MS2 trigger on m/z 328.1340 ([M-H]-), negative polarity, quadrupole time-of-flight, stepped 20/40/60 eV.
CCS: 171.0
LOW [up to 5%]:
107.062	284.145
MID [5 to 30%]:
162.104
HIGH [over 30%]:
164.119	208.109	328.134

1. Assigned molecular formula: C14H23N3O4S
2. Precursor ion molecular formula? C14H22N3O4S-
3. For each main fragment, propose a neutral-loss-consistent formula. 208.109 C10H14N3O2-, 164.119 C9H14N3-, 162.104 C9H12N3-
4. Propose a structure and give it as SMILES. Cc1nc(C2CCCN(S(=O)(=O)CC(C)C)C2)[nH]c1C(=O)O
